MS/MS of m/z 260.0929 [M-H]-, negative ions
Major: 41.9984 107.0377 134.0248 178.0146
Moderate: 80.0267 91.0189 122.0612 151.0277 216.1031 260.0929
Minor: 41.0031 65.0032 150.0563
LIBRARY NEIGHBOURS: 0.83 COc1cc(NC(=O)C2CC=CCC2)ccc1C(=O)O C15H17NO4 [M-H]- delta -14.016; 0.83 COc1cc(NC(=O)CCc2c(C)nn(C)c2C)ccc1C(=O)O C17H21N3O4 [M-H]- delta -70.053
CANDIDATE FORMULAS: C14H15NO4 (+0.3 ppm), C12H17F2NOS (+1.1 ppm), C7H15N7O2S (-2.4 ppm), C11H16FNO5 (-4.1 ppm); 10 CHNOPSFCl formulas within 5 ppm
FORMULA: C14H15NO4
DIAGNOSTIC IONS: 41.9984 = cyanate
NAME: 4-(cyclopent-3-ene-1-amido)-2-methoxybenzoic acid
SMILES: COc1cc(NC(=O)C2CC=CC2)ccc1C(=O)O
INSTRUMENT: Orbitrap ID-X, MSn scans merged into one pseudo-MS2
COLLISION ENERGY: NCE 20/30/40/45/60 merged
